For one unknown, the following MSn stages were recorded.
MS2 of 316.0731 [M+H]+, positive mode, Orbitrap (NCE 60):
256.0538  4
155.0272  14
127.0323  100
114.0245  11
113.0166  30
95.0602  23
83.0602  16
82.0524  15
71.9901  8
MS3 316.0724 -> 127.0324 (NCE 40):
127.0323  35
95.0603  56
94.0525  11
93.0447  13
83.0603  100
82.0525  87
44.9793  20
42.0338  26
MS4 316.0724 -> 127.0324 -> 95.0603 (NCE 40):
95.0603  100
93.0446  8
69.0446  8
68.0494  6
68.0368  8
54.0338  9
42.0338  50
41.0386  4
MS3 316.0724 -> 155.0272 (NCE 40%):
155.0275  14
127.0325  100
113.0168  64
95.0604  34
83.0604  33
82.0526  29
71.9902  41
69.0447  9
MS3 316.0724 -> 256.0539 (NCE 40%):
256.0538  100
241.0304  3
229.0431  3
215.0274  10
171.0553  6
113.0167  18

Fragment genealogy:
C13H13F3N3OS+ -(C8H6F3NO)-> C5H7N2S+ -(S)-> C5H7N2+
C13H13F3N3OS+ -(C7H6F3N)-> C6H7N2OS+
C13H13F3N3OS+ -(F3H3)-> C13H10N3OS+
{"formula": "C13H12F3N3OS", "smiles": "Cn1ccnc1SCC(=O)Nc1ccccc1C(F)(F)F", "name": "2-[(1-methyl-1H-imidazol-2-yl)sulfanyl]-N-[2-(trifluoromethyl)phenyl]acetamide"}
